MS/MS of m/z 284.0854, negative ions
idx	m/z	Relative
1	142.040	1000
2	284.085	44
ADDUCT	[M-H]-
NEUTRAL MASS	285.0936
FORMULA	C15H15N3OS
SMILES	c1ccc2c(-c3nc(C4CCOCC4)cs3)n[nH]c2c1
INSTRUMENT	Orbitrap ID-X
COLLISION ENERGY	NCE 60%
